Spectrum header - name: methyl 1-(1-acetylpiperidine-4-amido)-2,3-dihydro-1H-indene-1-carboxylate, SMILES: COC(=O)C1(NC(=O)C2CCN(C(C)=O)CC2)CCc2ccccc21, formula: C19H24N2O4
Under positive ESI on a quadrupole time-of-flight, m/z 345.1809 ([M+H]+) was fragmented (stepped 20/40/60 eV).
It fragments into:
**over 30%** 112.076 [C6H10NO+]; 115.055 [C9H7+]; 171.113 [C8H15N2O2+]
**5 to 30%** 84.081 [C5H10N+]; 143.050 [C10H7O+]; 154.087 [C8H12NO2+]; 175.076 [C11H11O2+]; 285.160 [C17H21N2O2+]
